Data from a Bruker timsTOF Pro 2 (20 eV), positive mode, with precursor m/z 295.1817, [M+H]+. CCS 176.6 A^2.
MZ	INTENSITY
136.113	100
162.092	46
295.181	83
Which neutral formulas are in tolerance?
C16H23FN2O2 (+0.2 ppm), C19H22N2O (+4.1 ppm), C14H28FO3P (-5.4 ppm); 14 CHNOPSFCl formulas within 10 ppm
Molecular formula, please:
C19H22N2O
Q: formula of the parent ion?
C19H23N2O+
Predicted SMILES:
Cc1cc(C(=O)Nc2ccc3c(c2)CCC3)c(C)n1C1CC1
